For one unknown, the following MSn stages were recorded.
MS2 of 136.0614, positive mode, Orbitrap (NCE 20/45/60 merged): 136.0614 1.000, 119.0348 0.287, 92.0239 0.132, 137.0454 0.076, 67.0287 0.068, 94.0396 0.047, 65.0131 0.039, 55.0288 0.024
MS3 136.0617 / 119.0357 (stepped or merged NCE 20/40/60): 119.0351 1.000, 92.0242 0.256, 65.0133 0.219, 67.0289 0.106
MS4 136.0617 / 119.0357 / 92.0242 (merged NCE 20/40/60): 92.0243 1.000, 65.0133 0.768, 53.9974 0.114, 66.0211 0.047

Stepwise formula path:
C5H6N5+, minus H3N gives C5H3N4+, minus CHN gives C4H2N3+
Adduct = [M+H]+
Formula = C5H5N5
Class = Imidazopyrimidines / Purines and purine derivatives
Smiles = Nc1ncnc2nc[nH]c12
Name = adenine
